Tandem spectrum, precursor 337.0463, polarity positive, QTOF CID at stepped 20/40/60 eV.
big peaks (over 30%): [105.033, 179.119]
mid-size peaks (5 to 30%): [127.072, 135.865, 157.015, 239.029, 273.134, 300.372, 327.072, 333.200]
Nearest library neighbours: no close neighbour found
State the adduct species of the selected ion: [M+H]+
Formula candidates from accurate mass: C12H11F3N2O4S (-0.4 ppm), C10H11ClF2N6OS (+5.5 ppm), C12H6F2N6O4 (-8.4 ppm); 125 CHNOPSFCl formulas within 10 ppm
Predicted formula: C12H11F3N2O4S
Total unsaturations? 7
Canonical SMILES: FC(F)(F)c1cc(O)cc(S(=O)(=O)Nc2c(C)noc2C)c1
